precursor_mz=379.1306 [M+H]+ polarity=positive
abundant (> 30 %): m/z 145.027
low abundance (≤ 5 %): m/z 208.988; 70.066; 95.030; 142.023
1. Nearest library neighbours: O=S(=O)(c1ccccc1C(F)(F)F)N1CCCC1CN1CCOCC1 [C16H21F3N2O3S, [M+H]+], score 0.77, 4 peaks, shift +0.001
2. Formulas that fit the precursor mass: C16H21F3N2O3S (+2.2 ppm), C15H26ClF3O3S (-2.7 ppm), C14H23F4O5P (+3.7 ppm), C15H23FN2O6S (-7.3 ppm), C12H24ClFN2O8 (+7.4 ppm); 137 CHNOPSFCl formulas within 10 ppm
3. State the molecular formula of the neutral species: C16H21F3N2O3S
4. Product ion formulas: 145.027 C7H4F3+
5. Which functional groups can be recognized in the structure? amide; sulfonamide; benzene ring; pyrrolidine; trifluoromethyl
6. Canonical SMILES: O=S(=O)(c1ccccc1C(F)(F)F)N1CCCC1C(=O)NC(C)CC
7. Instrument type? Bruker timsTOF Pro 2
8. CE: 60 eV
9. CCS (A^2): 175.8
